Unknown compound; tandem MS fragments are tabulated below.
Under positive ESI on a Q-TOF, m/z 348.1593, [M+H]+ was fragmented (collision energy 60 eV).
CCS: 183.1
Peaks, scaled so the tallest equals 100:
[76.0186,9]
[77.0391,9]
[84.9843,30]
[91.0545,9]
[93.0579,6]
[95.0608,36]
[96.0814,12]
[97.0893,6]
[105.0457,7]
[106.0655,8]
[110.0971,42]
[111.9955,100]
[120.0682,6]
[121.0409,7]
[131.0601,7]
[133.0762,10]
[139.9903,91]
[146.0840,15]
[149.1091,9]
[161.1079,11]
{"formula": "C17H22ClN5O", "groups": "amide; tertiary amine; pyridine; piperidine; pyrazole; aryl chloride", "smiles": "CN1CCCC(CNC(=O)c2ccncc2Cl)C1c1ccnn1C"}
